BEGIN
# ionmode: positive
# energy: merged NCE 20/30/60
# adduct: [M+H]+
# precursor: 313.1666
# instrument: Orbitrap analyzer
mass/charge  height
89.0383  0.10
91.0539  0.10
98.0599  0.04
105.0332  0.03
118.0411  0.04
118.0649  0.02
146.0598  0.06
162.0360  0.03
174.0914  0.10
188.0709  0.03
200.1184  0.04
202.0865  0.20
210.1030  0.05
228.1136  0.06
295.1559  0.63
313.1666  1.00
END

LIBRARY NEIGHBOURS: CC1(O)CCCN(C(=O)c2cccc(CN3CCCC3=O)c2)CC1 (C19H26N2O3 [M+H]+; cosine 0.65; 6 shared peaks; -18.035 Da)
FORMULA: C17H20N4O2
SMILES: Cc1[nH]nc(NC(=O)c2ccc(CN3CCCC3=O)cc2)c1C
